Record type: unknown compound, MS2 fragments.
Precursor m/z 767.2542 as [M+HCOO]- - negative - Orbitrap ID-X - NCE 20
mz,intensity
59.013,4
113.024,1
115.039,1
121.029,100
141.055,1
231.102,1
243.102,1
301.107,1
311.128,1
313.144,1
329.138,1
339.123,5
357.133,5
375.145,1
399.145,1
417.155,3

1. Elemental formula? C38H42O14
2. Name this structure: Kansuinine B
3. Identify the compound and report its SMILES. C=C1C(OC(=O)c2ccccc2)C(O)C(=O)C(C)(C)C2OC2C(C)C(=O)C2(OC(C)=O)C(C1OC(=O)c1ccccc1)C(OC(C)=O)C(C)(O)C2O
